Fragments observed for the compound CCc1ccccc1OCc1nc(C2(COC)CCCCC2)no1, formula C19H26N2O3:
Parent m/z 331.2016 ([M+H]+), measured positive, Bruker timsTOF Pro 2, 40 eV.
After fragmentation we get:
153.1026 100 C8H13N2O+
125.1048 59
95.0860 52 C7H11+
135.0820 44 C9H11O+
105.0704 40 C8H9+
169.1339 26 C9H17N2O+
93.0704 24 C7H9+
167.1182 21 C9H15N2O+
195.1133 21 C10H15N2O2+
125.0713 17 C6H9N2O+
167.0819 16 C8H11N2O2+
137.1076 12 C8H13N2+
